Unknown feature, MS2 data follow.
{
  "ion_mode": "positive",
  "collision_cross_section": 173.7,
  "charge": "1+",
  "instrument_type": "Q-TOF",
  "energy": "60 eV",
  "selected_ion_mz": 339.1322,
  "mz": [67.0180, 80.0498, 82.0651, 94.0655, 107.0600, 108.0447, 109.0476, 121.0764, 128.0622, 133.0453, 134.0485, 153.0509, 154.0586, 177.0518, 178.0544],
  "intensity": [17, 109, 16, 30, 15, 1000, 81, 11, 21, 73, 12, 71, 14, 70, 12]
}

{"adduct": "[M+H]+", "neutral_mass": "338.1242", "precursor_ion": "C17H18F3N2O2+", "fragments": "153.0509 C9H7F2+, 133.0453 C9H6F+, 108.0447 C6H6NO+, 80.0498 C5H6N+", "formula": "C17H17F3N2O2", "groups": "amide, alcohol, benzene ring, pyrrolidine, trifluoromethyl", "smiles": "Cc1[nH]ccc1C(=O)N1CC(O)CC1c1cccc(C(F)(F)F)c1"}
